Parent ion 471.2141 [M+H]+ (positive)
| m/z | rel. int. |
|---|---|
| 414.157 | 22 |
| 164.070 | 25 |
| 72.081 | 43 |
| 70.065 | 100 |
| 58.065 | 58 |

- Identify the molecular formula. C26H26N6O3
- Interpreted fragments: 72.081 C4H10N+, 70.065 C4H8N+, 58.065 C3H8N+
- Identify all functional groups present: amide; tertiary amine; aniline nitrogen; benzene ring; piperazine; furan; pyrimidine
- Tentative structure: C=CC(=O)Nc1cccc(Oc2nc(Nc3ccc(N4CCN(C)CC4)cc3)nc3ccoc23)c1
- Best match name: Poseltinib
- Instrument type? Orbitrap ID-X
- Energy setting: 45% (normalized)
